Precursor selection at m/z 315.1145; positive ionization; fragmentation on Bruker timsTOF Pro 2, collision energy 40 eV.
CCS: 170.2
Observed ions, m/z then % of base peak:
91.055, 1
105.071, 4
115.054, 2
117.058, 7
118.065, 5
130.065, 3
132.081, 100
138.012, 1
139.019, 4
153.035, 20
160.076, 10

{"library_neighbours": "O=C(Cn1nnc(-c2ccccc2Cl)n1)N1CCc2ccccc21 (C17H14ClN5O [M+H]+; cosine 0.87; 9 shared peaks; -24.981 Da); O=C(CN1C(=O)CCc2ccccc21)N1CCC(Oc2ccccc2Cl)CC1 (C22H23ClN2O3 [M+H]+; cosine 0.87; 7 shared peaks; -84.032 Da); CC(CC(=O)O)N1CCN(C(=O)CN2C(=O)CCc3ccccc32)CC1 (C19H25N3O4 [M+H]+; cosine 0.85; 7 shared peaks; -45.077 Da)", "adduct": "[M+H]+", "formula": "C17H15FN2O3", "fragments": "160.076 C10H10NO+, 153.035 C8H6FO2+, 132.081 C9H10N+", "smiles": "c12ccccc1N(C(=O)COc1cccc(F)c1C(N)=O)CC2"}
